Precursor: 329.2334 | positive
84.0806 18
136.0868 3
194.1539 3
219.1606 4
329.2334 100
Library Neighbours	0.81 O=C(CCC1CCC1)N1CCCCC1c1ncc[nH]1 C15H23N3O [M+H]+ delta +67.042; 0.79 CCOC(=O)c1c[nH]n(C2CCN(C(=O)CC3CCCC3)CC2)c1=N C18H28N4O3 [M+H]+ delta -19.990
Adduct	[M+H]+
Formula	C19H28N4O
Smiles	O=C(C1CCCCC1)N1CCC(N(c2ccncn2)C2CC2)CC1
Instrument	Orbitrap ID-X
Collision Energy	NCE 20
